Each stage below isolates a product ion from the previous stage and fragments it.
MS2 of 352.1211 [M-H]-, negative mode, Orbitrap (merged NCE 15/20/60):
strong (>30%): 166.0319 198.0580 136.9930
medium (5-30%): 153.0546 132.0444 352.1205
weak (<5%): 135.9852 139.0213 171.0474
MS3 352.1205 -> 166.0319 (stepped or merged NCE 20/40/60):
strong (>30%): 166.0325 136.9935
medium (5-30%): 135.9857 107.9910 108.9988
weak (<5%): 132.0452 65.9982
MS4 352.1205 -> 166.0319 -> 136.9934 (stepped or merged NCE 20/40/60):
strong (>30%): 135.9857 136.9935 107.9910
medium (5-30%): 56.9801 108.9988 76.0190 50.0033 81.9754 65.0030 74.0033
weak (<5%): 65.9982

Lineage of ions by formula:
C17H22NO5S- -(C9H14O4)-> C8H8NOS- -(C2H5)-> C6H3NOS-
What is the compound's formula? C17H23NO5S
Candidate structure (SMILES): CCCc1cc(C(=O)OC)c(NC(=O)C2CCCCC2C(=O)O)s1
Name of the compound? 2-({[3-(methoxycarbonyl)-5-propylthien-2-yl]amino}carbonyl)cyclohexanecarboxylic acid
